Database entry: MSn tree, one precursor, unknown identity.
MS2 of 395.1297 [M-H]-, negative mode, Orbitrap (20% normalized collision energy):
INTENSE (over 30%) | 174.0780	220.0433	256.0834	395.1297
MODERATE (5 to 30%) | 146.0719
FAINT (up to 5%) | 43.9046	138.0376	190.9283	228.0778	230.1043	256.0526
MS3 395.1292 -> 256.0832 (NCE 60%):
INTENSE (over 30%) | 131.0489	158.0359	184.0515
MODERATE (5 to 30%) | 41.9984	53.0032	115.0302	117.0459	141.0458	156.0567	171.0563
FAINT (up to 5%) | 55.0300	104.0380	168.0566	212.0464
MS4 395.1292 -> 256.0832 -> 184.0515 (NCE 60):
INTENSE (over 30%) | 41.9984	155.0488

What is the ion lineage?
C19H19N6O2S- -(C7H9NS)-> C12H10N5O2-
formula	C19H20N6O2S
smiles	Cn1nnnc1-c1cccc(NC(=O)CCC(=O)N2CCc3sccc3C2)c1
